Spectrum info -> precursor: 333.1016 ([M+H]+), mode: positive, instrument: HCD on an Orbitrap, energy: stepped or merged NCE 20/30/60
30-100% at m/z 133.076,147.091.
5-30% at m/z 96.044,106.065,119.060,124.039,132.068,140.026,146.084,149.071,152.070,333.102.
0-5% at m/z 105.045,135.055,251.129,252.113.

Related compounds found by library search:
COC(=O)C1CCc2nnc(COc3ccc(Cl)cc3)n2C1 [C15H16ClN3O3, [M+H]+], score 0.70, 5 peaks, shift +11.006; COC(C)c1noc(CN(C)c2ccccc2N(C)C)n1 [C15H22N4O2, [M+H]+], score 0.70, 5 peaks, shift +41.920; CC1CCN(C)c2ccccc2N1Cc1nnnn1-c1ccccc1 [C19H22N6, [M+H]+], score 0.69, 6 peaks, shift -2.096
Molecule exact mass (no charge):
332.0943
Formula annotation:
C15H16N4O3S
Which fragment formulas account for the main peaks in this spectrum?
149.071 C8H9N2O+, 147.091 C9H11N2+, 146.084 C9H10N2+, 135.055 C7H7N2O+, 133.076 C8H9N2+, 132.068 C8H8N2+, 119.060 C7H7N2+, 106.065 C7H8N+
Suggested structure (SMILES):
c1cccc(C(=O)NCCN2c3ccccc3N(C)S2(=O)=O)n1
